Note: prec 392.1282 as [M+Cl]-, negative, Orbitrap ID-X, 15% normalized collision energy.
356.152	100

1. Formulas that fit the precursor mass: C21H19N5O (-0.5 ppm), C14H29Cl2N3O3 (+0.6 ppm), C13H21ClFN9 (-1.3 ppm), C11H28N5O4PS (-3.3 ppm), C12H28ClN5O3S (-3.8 ppm); 26 CHNOPSFCl formulas within 5 ppm
2. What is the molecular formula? C21H19N5O
3. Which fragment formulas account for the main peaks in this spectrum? 356.152 C21H18N5O-
4. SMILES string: O=C(Nc1ccc(Cn2ccnc2)cc1)c1cccc(Cn2ccnc2)c1
